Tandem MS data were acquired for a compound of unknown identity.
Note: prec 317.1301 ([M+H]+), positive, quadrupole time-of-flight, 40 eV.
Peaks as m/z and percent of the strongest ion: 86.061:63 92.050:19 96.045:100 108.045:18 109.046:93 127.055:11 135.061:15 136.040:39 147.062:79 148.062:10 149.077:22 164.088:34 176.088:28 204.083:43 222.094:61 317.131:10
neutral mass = 316.1223
precursor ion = C17H18FN2O3+
fragments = 222.094 C12H13FNO2+; 204.083 C12H11FNO+; 176.088 C11H11FN+; 164.088 C10H11FN+; 149.077 C10H10F+; 147.062 C10H8F+; 109.046 C7H6F+; 86.061 C4H8NO+
diagnostic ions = 109.046 = fluorobenzyl
formula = C17H17FN2O3
rdbe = 10
groups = amide; alcohol; benzene ring; pyridine; pyrrolidine; aryl fluoride
name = 1-[2-(4-fluorophenyl)-4-hydroxypyrrolidin-1-yl]-2-(pyridin-3-yloxy)ethan-1-one
smiles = O=C(COc1cccnc1)N1CC(O)CC1c1ccc(F)cc1
